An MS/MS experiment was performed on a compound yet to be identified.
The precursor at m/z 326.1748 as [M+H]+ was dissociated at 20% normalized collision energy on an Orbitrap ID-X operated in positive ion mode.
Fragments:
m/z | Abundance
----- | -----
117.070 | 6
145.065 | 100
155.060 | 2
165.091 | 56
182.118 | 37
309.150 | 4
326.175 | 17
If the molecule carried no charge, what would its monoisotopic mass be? 325.1678. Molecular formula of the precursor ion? C20H24NO3+. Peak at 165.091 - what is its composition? C10H13O2+. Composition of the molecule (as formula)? C20H23NO3. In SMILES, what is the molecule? COc1ccc(CCNC(=O)C2CC2c2ccccc2)cc1OC.
